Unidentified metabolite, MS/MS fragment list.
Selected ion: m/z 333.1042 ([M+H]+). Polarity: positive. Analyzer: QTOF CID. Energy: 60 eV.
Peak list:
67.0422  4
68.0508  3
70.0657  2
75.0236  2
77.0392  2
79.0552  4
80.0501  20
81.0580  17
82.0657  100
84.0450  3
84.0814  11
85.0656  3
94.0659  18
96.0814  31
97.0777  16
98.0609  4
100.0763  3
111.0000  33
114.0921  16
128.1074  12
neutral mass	332.0961
precursor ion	C14H22ClN2O3S+
fragments	111.0000 C6H4Cl+, 96.0814 C6H10N+, 94.0659 C6H8N+, 82.0657 C5H8N+, 80.0501 C5H6N+
formula	C14H21ClN2O3S
rdbe	5
groups	methoxy, tertiary amine, sulfonamide, benzene ring, pyrrolidine, aryl chloride
smiles	COC1CC(CN(C)S(=O)(=O)c2cccc(Cl)c2)N(C)C1
